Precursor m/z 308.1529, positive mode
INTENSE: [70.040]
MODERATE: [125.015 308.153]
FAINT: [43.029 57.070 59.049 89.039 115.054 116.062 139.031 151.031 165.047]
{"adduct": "[M+H]+", "neutral_mass": "307.1451", "formula": "C16H22ClN3O", "fragments": "151.031 C9H8Cl+; 125.015 C7H6Cl+; 70.040 C2H4N3+", "class": "Benzenoids > Benzene and substituted derivatives > Phenylbutylamines", "smiles": "CC(C)(C)C(O)(CCc1ccc(Cl)cc1)Cn1cncn1", "name": "Tebuconazole", "instrument": "Orbitrap ID-X, MSn scans merged into one pseudo-MS2", "collision_energy": "NCE 20/30/40/60 merged"}
